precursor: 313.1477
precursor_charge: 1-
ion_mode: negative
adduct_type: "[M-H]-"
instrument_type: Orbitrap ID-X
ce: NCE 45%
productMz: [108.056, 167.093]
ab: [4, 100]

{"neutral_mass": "314.1554", "fragments": "167.093 C7H11N4O-; 108.056 C5H6N3-", "formula": "C14H20F2N4O2", "rdbe": "6", "groups": "amide; piperidine", "smiles": "O=C(C1CCC(F)(F)CC1)N1CCCC(c2nc(=O)[nH][nH]2)C1"}
